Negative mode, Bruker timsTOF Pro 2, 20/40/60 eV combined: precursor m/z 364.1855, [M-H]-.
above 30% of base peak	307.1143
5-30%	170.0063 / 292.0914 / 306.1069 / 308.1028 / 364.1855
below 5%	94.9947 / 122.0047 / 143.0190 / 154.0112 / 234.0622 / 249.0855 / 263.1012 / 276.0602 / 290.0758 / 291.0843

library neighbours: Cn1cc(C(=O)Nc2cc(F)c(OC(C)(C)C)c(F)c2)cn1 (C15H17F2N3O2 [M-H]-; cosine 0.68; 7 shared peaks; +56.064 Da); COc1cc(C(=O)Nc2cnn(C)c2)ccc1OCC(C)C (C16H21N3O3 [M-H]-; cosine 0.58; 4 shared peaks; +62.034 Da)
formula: C19H25F2N3O2
smiles: Cn1cc(C(=O)Nc2cc(F)c(OC(C)(C)C)c(F)c2)c(C(C)(C)C)n1
name: N-[4-(tert-butoxy)-3,5-difluorophenyl]-3-tert-butyl-1-methyl-1H-pyrazole-4-carboxamide
